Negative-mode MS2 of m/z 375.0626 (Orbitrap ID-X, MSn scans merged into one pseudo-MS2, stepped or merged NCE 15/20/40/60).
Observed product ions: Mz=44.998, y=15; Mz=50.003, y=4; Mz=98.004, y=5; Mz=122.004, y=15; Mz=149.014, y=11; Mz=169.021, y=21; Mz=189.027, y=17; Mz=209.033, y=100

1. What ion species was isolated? [M+HCOO]-
2. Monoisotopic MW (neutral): 330.0650
3. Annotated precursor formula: C15H14F3N2O4S-
4. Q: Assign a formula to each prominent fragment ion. 209.033 C10H4F3N2-, 189.027 C10H3F2N2-, 169.021 C10H2FN2-
5. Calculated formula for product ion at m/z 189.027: C10H3F2N2-
6. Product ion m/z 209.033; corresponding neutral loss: C5H10O4S
7. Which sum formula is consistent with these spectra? C14H13F3N2O2S
8. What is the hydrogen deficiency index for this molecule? 8
9. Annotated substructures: sulfone; nitrile; benzene ring; indole; trifluoromethyl
10. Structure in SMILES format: CC(CS(C)(=O)=O)n1ccc2c(C(F)(F)F)c(C#N)ccc21
